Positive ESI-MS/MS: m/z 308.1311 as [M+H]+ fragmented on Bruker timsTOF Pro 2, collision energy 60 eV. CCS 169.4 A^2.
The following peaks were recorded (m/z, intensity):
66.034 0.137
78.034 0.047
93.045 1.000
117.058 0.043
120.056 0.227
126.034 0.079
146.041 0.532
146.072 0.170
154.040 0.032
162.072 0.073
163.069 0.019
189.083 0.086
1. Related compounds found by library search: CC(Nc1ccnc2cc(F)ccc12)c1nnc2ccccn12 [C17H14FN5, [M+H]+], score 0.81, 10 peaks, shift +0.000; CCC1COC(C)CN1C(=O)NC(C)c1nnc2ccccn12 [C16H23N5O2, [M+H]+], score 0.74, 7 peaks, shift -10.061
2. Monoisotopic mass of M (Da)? 307.1233
3. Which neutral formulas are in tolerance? C17H14FN5 (+1.6 ppm), C16H18FNO4 (+6.0 ppm), C14H20F3NOS (+6.7 ppm); 31 CHNOPSFCl formulas within 10 ppm
4. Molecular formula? C17H14FN5
5. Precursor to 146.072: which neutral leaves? C9H7FN2
6. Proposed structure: CC(Nc1ccc2ccc(F)cc2n1)c1nnc2ccccn12
